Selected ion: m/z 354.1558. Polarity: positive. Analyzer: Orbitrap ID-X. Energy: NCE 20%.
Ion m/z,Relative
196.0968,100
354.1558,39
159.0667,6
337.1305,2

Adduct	[M+H]+
Formula	C18H19N5O3
Smiles	c12nc3ccccc3n1C(c1cc(OC)c(OC)cc1OC)N=C(N)N2
